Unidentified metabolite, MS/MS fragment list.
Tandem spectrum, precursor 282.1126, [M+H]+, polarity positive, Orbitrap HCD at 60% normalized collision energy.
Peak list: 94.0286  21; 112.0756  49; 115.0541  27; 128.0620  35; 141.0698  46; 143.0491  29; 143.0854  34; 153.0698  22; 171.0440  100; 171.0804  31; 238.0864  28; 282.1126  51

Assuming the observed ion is [M+H]+, M is 282.1126 - 1.0073 = 281.1053 Da.
Considering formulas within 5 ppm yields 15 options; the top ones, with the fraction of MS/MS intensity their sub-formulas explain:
C8H17FN5O3P +0.1 ppm, 100%
C17H15NO3 +0.5 ppm, 100%
C7H13F2N7O3 +1.9 ppm, 100%
C12H16ClN5O +3.5 ppm, 95%
C11H16N5O2P +4.1 ppm, 100%
Tie-break: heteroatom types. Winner C17H15NO3 (+0.5 ppm, RDBE 11); runner-up C7H13F2N7O3 needs more element kinds.
Interpreting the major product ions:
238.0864 C15H12NO2+, loss of C2H4O
153.0698 C12H9+, loss of C5H7NO3
It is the C17H15NO3 compound drawn as O=c1cc(N2CCOCC2)oc2c1ccc1ccccc12.
Which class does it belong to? Naphthopyrans / Naphthopyranones
